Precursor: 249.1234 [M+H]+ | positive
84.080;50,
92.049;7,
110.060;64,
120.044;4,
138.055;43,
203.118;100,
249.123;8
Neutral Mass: 248.1161
Formula: C13H16N2O3
Fragments: 203.118 C12H15N2O+, 110.060 C6H8NO+, 84.080 C5H10N+
Diagnostic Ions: 84.080 = tetrahydropyridinium (piperidine type)
Smiles: Cc1cccc(C(=O)N2CCCCC2C(=O)O)n1
Instrument: Orbitrap ID-X
Collision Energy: NCE 30
